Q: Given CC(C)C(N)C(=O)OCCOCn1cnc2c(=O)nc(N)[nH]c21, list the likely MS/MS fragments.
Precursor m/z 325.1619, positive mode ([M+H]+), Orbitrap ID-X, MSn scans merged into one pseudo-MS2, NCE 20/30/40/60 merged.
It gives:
152.0568 100
72.0807 32
135.0302 26
153.0408 25
110.0349 19
146.1178 16
55.0291 13
84.0808 11
43.0292 10
55.0542 9
45.0335 7
73.0283 7
